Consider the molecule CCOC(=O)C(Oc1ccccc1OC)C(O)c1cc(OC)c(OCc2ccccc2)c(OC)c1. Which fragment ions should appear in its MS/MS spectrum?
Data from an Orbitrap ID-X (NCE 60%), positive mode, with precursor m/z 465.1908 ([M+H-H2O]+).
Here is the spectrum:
m/z (Th)  int %     annotation
-----------------------------
285.076   5
257.081   3         C15H13O4+
175.039   3         C10H7O3+
149.096   8
149.059   16        C9H9O2+
148.052   4         C9H8O2+
134.036   45        C8H6O2+
121.064   38        C8H9O+
119.085   3
117.070   3
95.049    4         C6H7O+
91.054    100       C7H7+
65.038    4         C5H5+
